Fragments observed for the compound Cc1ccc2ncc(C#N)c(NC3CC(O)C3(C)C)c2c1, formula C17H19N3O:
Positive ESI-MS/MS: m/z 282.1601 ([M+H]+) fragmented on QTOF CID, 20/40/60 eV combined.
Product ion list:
81.071 4 C6H9+
130.065 5
142.054 7
169.064 5
184.087 100 C11H10N3+
210.103 7 C13H12N3+
282.160 39 C17H20N3O+
